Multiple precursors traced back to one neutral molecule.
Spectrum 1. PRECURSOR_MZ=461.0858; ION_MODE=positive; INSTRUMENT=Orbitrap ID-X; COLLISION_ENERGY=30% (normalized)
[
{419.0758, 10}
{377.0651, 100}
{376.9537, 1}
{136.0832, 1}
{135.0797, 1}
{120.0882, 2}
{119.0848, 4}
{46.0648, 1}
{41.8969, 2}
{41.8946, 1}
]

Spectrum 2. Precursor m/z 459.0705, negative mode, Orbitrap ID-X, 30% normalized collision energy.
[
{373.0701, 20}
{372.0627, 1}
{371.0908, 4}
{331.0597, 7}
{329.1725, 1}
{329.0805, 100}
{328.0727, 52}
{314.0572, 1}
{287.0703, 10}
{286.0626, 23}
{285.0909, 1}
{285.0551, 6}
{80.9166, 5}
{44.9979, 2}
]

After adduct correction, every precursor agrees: 460.0785 from 461.0858 as [M+H]+, 460.0778 from 459.0705 as [M-H]-.
{"formula": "C25H16O9", "fragments": "from the [M+H]+ precursor, 419.0758 C23H15O8+; 377.0651 C21H13O7+", "class": "Benzopyrans / 1-benzopyrans", "name": "6-Carboxyfluorescein diacetate", "smiles": "c1cc2c(cc1C(=O)O)C1(OC2=O)c2ccc(OC(C)=O)cc2Oc2cc(OC(C)=O)ccc21"}
